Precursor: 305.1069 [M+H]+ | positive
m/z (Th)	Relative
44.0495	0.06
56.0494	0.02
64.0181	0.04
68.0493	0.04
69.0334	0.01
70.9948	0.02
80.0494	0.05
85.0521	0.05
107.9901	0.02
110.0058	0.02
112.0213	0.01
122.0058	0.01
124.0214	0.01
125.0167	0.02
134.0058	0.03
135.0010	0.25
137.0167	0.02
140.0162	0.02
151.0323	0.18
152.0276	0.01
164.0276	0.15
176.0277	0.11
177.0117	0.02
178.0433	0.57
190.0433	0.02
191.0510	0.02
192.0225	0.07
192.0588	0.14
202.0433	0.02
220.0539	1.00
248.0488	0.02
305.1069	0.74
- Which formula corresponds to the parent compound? C14H16N4O2S
- Annotated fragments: 220.0539 C10H10N3OS+; 192.0588 C9H10N3S+; 178.0433 C8H8N3S+; 164.0276 C7H6N3S+; 135.0010 C6H3N2S+
- Total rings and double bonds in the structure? 9
- Enter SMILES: O=C(NC1CC1)C1CN(c2ncnc3sccc23)CCO1
- MS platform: Orbitrap ID-X, MSn scans merged into one pseudo-MS2
- Which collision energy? stepped or merged NCE 20/40/45/60
